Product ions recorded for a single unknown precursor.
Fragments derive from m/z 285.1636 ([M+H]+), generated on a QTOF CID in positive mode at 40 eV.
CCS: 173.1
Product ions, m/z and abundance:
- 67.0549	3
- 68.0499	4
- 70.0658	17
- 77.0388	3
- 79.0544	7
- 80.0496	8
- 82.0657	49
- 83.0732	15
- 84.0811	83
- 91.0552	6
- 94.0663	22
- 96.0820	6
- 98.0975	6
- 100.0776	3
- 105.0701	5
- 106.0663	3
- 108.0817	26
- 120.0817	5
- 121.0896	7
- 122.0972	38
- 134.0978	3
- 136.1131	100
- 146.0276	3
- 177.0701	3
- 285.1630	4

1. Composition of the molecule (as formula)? C14H24N2O2S
2. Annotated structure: CC#CCN1CCCC(S(=O)(=O)NC2CCCC2)C1
